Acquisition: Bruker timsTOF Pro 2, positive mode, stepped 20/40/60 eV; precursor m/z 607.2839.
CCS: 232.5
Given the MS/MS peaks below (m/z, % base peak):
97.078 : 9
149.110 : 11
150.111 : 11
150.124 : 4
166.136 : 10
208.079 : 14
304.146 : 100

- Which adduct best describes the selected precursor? [2M+H]+
- Which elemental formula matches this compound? C16H18FN3O2
- Sum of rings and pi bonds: 9
- Propose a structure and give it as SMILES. Cc1c(C2CCCN2C(=O)c2cc(F)ccc2O)cnn1C
